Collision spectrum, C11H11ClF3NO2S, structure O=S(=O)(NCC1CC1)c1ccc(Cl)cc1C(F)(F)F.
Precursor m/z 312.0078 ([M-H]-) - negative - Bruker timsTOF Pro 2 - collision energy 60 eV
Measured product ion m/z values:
+++ [above 30% of base peak]: 63.9621 [O2S-], 64.9704 [HO2S-], 68.9956 [CF3-], 111.0006 [C6H4Cl-], 143.0114 [C7H2F3-], 178.9882 [C7H3ClF3-]
++ [5-30%]: 92.9960, 152.0510
CCS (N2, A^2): 159.0
